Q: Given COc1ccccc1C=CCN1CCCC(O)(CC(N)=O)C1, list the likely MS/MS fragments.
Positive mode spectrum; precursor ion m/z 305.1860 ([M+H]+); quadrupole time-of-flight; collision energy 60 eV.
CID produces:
91.055 = 100 <C7H7+>; 103.055 = 14 <C8H7+>; 104.062 = 28 <C8H8+>; 107.050 = 25 <C7H7O+>; 115.055 = 72 <C9H7+>; 117.070 = 19 <C9H9+>; 131.050 = 35 <C9H7O+>; 132.057 = 35 <C9H8O+>
Ion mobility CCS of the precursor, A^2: 177.5
